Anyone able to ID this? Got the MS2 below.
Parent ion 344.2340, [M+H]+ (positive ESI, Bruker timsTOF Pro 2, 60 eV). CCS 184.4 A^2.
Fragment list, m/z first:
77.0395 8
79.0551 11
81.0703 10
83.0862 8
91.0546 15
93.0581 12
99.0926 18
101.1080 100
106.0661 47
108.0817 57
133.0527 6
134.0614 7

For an [M+H]+ ion, the uncharged species has mass 344.2340 - 1.0073 = 343.2267 Da.
Formula: C20H29N3O2, +2.2 ppm, RDBE 8 (one of 21 candidates at 10 ppm).
Sub-formulas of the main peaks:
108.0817 C7H10N+, loss of C13H20N2O2
106.0661 C7H8N+, loss of C13H22N2O2
101.1080 C5H13N2+, loss of C15H17NO2
99.0926 C5H11N2+, loss of C15H19NO2
93.0581 C6H7N+, loss of C14H23N2O2
91.0546 C7H7+, loss of C13H23N3O2; benzyl/tropylium
79.0551 C6H7+, loss of C14H23N3O2
Observed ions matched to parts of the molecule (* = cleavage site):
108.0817 *Cc1cccc(N*)c1
106.0661 *Cc1cccc(N*)c1
101.1080 *N1CCN(C)CC1
99.0926 *N1CCN(C)CC1
Confirmed: CN1CCN(C(=O)Cc2cccc(NC(=O)CC3CCCC3)c2)CC1 (C20H29N3O2).
